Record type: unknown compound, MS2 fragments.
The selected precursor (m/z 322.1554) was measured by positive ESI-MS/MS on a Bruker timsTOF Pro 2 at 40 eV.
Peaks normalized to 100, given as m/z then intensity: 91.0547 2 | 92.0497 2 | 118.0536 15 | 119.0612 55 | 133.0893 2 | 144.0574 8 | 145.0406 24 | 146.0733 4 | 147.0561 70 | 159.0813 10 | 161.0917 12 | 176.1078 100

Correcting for [M+H]+, the parent compound comes out at 322.1554 - 1.0073 = 321.1481 Da.
Accurate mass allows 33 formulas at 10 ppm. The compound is C19H19N3O2 (+1.2 ppm, 12 rings plus double bonds).
Candidate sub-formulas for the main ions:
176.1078 C11H14NO+, loss of C8H6N2O
159.0813 C11H11O+, loss of C8H9N3O
147.0561 C8H7N2O+, loss of C11H13NO
146.0733 C8H8N3+, loss of C11H12O2
145.0406 C8H5N2O+, loss of C11H15NO
144.0574 C8H6N3+, loss of C11H14O2
119.0612 C7H7N2+, loss of C12H13NO2
118.0536 C7H6N2+, loss of C12H14NO2
Which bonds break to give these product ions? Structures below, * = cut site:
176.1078 *N1CCCC1c1ccc(OC)cc1
159.0813 *CCCC(*)c1ccc(OC)cc1
147.0561 *C(=O)c1c[nH]c2ncccc12
145.0406 *C(=O)c1c[nH]c2ncccc12
With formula C19H19N3O2, the structure that explains the spectrum is COc1ccc(C2CCCN2C(=O)c2c[nH]c3ncccc23)cc1.
